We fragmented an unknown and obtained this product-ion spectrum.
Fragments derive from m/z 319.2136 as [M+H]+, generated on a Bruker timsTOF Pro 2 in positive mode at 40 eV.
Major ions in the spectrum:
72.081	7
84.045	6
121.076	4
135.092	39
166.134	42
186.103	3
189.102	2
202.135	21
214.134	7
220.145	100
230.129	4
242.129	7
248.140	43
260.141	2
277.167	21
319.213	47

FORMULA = C17H26N4O2
RDBE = 7
SMILES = CC(C)N1CC(C(=O)N(C)CC2CCn3ccnc3C2)CC1=O
